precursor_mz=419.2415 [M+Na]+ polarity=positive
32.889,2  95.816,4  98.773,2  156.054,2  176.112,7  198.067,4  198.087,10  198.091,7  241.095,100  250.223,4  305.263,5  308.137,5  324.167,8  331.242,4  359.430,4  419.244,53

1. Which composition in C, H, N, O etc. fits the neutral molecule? C23H32N4O2
2. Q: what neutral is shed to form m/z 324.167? C6H9N
3. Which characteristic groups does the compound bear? amide; urea; benzene ring; piperidine
4. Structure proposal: Cc1ccc(C)n1C1CCN(C(=O)NCc2ccc(NC(=O)C(C)C)cc2)CC1
5. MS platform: Bruker timsTOF Pro 2
6. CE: 40 eV
7. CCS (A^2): 291.8
